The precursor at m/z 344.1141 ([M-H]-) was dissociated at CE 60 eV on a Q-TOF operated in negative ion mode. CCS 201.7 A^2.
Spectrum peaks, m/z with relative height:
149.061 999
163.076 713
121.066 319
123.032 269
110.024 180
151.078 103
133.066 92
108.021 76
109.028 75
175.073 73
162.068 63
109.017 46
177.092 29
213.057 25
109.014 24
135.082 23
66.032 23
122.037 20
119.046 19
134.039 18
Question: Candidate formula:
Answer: C18H19NO6
Question: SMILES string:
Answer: CC(C)(CNC(=O)c1ccc(C(=O)O)o1)c1ccc2c(c1)OCCO2
